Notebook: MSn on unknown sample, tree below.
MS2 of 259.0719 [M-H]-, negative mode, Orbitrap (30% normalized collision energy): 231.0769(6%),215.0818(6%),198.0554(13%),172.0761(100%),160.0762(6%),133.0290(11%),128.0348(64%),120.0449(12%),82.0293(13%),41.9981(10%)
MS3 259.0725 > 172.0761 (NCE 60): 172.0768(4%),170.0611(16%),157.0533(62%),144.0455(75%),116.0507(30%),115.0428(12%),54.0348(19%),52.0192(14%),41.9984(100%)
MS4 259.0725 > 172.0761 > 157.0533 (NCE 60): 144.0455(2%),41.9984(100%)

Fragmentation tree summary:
C13H11N2O4- -(C2HNO3)-> C11H10NO- -(CH3)-> C10H7NO-
Question: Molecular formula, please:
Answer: C13H12N2O4
Question: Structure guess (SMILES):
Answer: C1CC(=O)NC(=O)C1N1C(=O)c2ccccc2C1O
